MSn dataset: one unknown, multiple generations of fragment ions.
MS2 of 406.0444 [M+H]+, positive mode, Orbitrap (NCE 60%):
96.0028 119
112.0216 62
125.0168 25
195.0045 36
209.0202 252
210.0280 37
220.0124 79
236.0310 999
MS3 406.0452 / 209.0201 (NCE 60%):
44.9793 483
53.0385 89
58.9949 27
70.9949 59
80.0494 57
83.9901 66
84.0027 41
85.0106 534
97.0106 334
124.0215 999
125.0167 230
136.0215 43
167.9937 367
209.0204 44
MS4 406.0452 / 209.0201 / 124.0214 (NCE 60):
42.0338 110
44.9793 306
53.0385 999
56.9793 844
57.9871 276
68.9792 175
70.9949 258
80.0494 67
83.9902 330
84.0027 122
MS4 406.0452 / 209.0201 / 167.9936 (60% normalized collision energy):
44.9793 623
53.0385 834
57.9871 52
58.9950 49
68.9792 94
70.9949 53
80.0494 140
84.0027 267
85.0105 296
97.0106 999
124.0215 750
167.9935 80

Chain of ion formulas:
C18H17ClN3O2S2+, minus C9H8ClNO2 gives C9H9N2S2+, minus C3H3NS gives C6H6NS+
C18H17ClN3O2S2+, minus C9H8ClNO2 gives C9H9N2S2+, minus C2H3N gives C7H6NS2+
Question: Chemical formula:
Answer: C18H16ClN3O2S2
Question: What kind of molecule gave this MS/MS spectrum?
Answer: Benzenoids > Phenol ethers
Question: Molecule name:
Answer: GNF-Pf-2618
Question: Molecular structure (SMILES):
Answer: c12nc(-c3csc(C)n3)sc1CN(C(=O)COc1ccc(Cl)cc1)CC2
